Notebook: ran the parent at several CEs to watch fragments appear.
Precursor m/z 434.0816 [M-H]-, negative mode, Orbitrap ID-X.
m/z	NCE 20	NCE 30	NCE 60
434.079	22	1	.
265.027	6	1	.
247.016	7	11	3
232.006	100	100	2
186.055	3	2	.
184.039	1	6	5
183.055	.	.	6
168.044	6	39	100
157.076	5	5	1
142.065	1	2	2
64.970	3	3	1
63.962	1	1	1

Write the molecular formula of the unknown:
C22H17N3O5S
Translate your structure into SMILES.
O=C1Nc2ccc(S(=O)(=O)NC(Cc3c[nH]c4ccccc34)C(=O)O)c3cccc1c23
So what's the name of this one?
N-[(2-oxo-1,2-dihydrobenzo[cd]indol-6-yl)sulfonyl]tryptophan
